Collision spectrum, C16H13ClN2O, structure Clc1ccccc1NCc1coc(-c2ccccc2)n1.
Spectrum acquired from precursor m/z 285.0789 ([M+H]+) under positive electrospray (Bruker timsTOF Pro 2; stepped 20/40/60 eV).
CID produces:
over 30%: 103.055	158.061 [C10H8NO+]
5 to 30%: 77.039 [C6H5+]	105.034	130.066 [C9H8N+]	164.027	285.079 [C16H14ClN2O+]
up to 5%: 117.057 [C8H7N+]
Collision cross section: 161.6
